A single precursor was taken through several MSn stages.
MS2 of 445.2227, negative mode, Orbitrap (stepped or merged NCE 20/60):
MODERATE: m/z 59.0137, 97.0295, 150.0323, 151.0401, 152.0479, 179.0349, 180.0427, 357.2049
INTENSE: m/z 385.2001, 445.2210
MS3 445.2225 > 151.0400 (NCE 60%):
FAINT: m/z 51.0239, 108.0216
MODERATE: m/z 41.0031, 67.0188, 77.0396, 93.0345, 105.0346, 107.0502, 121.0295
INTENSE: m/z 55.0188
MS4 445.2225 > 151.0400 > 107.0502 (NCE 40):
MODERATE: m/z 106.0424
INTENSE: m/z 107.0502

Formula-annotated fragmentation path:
C25H33O7- -(C17H26O4)-> C8H7O3- -(CO2)-> C7H7O-
Fragmented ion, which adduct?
[M-H]-
Predicted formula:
C25H34O7
Structure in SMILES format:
CC(=O)OC1C(O)CC2(C)C(CCC(C)C23Cc2c(O)cc(CO)c(C=O)c2O3)C1(C)C
Isolated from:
Stachybotrys chartarum
